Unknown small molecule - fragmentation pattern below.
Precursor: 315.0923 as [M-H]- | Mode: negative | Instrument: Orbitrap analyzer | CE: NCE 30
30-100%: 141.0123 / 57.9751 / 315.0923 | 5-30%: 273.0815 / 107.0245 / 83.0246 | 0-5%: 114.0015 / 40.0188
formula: C15H16N4O2S
smiles: CC(=O)Nc1nc(C(=O)Nc2ccc3c(c2)N(C)CC3)cs1
